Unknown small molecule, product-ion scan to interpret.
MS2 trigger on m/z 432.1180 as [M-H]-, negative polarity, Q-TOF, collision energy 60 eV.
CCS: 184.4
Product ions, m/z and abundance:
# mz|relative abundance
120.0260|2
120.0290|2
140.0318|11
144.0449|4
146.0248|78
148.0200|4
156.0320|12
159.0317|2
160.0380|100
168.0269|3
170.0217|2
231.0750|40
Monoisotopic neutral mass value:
433.1249
Elemental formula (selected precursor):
C21H17F3N3O4-
The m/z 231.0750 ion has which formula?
C10H10F3N2O-
Precursor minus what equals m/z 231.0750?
C11H7NO3
Which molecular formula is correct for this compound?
C21H18F3N3O4
From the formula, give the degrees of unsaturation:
13
Which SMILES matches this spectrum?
CC(C(=O)N(C)CC(=O)Nc1ccccc1C(F)(F)F)N1C(=O)c2ccccc2C1=O
